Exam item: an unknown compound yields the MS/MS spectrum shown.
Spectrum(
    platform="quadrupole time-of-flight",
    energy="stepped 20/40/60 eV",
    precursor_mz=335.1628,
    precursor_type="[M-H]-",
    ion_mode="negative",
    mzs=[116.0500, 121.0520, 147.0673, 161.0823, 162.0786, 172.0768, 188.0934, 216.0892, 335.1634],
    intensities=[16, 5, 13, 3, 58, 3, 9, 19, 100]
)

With [M-H]- as the ion type, we get M = 335.1628 + 1.0073 = 336.1701.
41 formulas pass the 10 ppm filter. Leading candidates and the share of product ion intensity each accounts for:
C18H20N6O +0.6 ppm, 100%
C15H21FN6O2 -2.8 ppm, 100%
C17H24N2O5 +4.6 ppm, 100%
While C18H20N6O and C17H24N2O5 explain an equal share of the peaks, the assignment goes to C18H20N6O (+0.6 ppm, RDBE 12).
Breaking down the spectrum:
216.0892 C10H10N5O-, loss of C8H9N
188.0934 C9H10N5-, loss of C9H9NO
172.0768 C11H10NO-, loss of C7H9N5
162.0786 C7H8N5-, loss of C11H11NO
161.0823 C8H9N4-, loss of C10H10N2O
147.0673 C7H7N4-, loss of C11H12N2O
116.0500 C8H6N-, loss of C10H13N5O
In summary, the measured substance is Cc1nc(NC(C)C(=O)N2Cc3ccccc3C2)c2cnn(C)c2n1, of composition C18H20N6O.
